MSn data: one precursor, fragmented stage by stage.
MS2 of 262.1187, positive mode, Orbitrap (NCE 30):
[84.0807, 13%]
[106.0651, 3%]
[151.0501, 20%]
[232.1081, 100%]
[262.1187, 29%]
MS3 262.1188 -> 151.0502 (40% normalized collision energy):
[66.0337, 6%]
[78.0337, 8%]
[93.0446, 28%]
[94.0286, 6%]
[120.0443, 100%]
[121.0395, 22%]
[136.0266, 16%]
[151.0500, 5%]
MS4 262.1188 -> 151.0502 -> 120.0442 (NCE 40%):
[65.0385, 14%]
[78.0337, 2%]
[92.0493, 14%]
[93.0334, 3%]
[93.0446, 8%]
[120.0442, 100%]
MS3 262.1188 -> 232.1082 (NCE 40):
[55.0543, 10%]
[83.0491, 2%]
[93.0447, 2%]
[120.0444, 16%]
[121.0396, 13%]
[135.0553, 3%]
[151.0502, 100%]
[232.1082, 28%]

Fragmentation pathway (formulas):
C13H16N3O3+ -(C6H9NO)-> C7H7N2O2+ -(HNO)-> C7H6NO+
C13H16N3O3+ -(CH2O)-> C12H14N3O2+
Which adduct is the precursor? [M+H]+. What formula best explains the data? C13H15N3O3. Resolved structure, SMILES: O(C)c1cnccc1-c1noc(C2(CC)COC2)n1.
